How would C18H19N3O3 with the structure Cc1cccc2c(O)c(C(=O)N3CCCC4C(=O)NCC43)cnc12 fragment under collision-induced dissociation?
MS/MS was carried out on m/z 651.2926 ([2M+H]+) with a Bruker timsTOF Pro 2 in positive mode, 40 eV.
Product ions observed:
**dominant (over 30%)** 326.1515
**intermediate (5 to 30%)** 141.1033,186.0550
CCS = 240.2
